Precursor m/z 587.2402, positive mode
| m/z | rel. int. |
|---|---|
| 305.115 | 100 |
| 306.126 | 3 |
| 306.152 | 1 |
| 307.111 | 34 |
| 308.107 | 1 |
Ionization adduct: [2M+Na]+. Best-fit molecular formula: C13H19ClN4O. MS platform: Bruker timsTOF Pro 2. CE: 20/40/60 eV combined. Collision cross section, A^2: 227.4.
